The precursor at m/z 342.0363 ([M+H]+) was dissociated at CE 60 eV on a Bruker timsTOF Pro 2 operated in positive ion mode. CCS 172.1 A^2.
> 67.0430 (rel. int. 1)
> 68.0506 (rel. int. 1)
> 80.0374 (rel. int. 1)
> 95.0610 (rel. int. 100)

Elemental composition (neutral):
C15H12BrN5
Which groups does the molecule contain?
nitrile, benzene ring, pyridine, pyrazole, aryl bromide
Structure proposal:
Cn1nccc1CNc1c(C#N)cnc2c(Br)cccc12
